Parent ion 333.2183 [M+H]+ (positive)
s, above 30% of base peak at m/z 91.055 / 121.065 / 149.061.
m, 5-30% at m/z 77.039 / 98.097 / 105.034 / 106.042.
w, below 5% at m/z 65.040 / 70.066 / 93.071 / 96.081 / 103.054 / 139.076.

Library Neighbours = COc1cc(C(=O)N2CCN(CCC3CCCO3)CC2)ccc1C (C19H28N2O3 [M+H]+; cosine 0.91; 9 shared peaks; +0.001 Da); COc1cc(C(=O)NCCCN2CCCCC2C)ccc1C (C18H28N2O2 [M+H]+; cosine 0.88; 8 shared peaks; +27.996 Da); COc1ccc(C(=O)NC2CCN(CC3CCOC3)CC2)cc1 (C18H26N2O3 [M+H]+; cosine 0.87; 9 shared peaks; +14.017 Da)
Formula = C19H28N2O3
Fragments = 149.061 C9H9O2+; 121.065 C8H9O+; 91.055 C7H7+
Diagnostic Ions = 105.034 = benzoyl, 77.039 = phenyl
Smiles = COc1cc(C(=O)NC2CCN(CC3CCOC3)CC2)ccc1C
Instrument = Bruker timsTOF Pro 2
Collision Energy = 60 eV
Ccs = 186.9
